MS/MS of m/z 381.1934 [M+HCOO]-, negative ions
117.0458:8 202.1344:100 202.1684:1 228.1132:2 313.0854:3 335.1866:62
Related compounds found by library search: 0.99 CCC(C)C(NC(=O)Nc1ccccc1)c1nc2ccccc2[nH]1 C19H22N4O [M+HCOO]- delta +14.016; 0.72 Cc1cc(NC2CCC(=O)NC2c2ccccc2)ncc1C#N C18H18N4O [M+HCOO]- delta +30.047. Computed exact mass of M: 336.1950. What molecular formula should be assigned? C20H24N4O. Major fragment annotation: 335.1866 C20H23N4O-, 202.1344 C12H16N3-, 117.0458 C7H5N2-. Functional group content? urea, benzene ring, imidazole. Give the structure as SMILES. CCC(C)C(NC(=O)NCc1ccccc1)c1nc2ccccc2[nH]1. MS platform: Orbitrap ID-X. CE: stepped or merged NCE 15/20/60.
